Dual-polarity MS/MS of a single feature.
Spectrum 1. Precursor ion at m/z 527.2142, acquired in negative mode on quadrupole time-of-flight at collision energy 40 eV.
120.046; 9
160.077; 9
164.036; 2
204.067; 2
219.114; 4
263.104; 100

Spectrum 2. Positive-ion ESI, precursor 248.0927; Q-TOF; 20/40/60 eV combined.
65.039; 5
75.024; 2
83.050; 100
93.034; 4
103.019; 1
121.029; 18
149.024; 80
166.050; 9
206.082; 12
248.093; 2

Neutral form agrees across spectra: 264.1107 from 527.2142 as [2M-H]-; 264.1120 from 248.0927 as [M+H-NH3]+.
Formula: C13H16N2O4
Fragments: from the [2M-H]- precursor, 263.104 C13H15N2O4-; 219.114 C12H15N2O2-; 160.077 C10H10NO-; 120.046 C7H6NO-
Smiles: CC(C)(CC(N)=O)NC(=O)c1ccc(C(=O)O)cc1
Name: 4-[(1-carbamoyl-2-methylpropan-2-yl)carbamoyl]benzoic acid
